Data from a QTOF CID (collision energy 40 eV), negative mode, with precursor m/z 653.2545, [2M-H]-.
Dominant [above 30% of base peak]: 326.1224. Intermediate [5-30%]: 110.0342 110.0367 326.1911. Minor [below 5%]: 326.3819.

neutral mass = 327.1307
formula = C14H16F3N5O
groups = amide, piperidine, imidazole, pyrazole, trifluoromethyl
smiles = Cn1cc(C(F)(F)F)nc1C1CCCN(C(=O)c2cc[nH]n2)C1
